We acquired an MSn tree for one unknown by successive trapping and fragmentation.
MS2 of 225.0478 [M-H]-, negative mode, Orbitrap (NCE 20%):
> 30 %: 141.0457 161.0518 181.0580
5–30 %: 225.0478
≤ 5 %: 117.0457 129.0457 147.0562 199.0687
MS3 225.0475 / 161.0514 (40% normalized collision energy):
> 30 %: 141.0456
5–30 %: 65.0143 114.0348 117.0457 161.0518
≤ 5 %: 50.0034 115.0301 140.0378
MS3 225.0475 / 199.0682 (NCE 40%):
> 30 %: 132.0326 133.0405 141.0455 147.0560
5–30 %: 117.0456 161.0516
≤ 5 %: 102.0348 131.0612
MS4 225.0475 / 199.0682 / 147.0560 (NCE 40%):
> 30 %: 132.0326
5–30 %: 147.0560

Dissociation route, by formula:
C10H7F2N2O2-, minus CHFO2 gives C9H6FN2-
- State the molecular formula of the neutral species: C10H8F2N2O2
- Can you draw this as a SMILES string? c12ccccc1n(C)c(C(F)(F)C(=O)O)n2
